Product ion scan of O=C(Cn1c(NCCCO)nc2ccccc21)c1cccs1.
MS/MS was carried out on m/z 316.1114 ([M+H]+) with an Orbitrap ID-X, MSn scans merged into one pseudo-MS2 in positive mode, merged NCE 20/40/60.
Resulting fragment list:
44.9794 7
53.0385 15
65.0385 41
77.0384 6 C6H5+
91.0415 15
92.0493 24
97.0105 34 C5H5S+
118.0523 26 C7H6N2+
119.0602 100 C7H7N2+
129.0445 7 C8H5N2+
130.0398 6 C7H4N3+
131.0602 14 C8H7N2+
132.0680 17 C8H8N2+
133.0758 9 C8H9N2+
146.0711 60 C8H8N3+
147.0551 8
147.0789 21 C8H9N3+
173.0947 10 C10H11N3+
174.1025 49 C10H12N3+
316.1110 45 C16H18N3O2S+
